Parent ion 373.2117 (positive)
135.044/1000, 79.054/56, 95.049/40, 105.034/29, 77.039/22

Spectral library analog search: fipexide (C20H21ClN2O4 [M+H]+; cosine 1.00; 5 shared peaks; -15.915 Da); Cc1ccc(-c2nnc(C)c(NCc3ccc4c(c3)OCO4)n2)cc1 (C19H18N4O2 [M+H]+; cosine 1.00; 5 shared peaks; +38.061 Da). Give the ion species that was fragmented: [M+H]+. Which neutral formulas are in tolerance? C19H30F2N2OS (-0.7 ppm), C16H29ClN6O2 (+1.0 ppm), C21H28N2O4 (-1.3 ppm), C13H30ClFN6O3 (-2.1 ppm), C12H27F3N8S (+3.4 ppm); 27 CHNOPSFCl formulas within 5 ppm. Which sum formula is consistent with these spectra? C21H28N2O4. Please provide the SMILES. CN1CCC(C(=O)N(Cc2ccc3c(c2)OCO3)C2CCCCC2)CC1=O. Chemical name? N-[(1,3-dioxaindan-5-yl)methyl]-N-cyclohexyl-1-methyl-2-oxopiperidine-4-carboxamide. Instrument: Orbitrap ID-X. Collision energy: NCE 15/20/60 merged.
